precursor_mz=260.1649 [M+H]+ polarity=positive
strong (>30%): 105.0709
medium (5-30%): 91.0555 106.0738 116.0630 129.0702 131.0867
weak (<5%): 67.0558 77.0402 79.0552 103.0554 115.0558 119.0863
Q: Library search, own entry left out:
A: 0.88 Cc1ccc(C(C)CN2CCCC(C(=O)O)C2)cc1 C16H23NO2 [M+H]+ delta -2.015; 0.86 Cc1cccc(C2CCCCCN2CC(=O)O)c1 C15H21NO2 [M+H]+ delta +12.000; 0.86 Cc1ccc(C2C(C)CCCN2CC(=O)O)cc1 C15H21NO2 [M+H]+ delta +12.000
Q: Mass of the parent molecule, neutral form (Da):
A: 259.1572
Q: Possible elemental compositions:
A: C16H21NO2 (+1.5 ppm), C13H22FNO3 (-2.9 ppm), C11H22ClN5 (+4.8 ppm), C11H21F4NO (+6.5 ppm), C9H18FN7O (+7.5 ppm); 7 CHNOPSFCl formulas within 10 ppm
Q: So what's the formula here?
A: C16H21NO2
Q: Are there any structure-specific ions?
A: 91.0555 = benzyl/tropylium, 77.0402 = phenyl
Q: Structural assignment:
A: Cc1ccc(CC(CO)NC(=O)C2CC=CC2)cc1
Q: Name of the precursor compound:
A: N-[1-hydroxy-3-(4-methylphenyl)propan-2-yl]cyclopent-3-ene-1-carboxamide
Q: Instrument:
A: Bruker timsTOF Pro 2
Q: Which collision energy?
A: 40 eV
Q: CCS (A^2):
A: 159.9
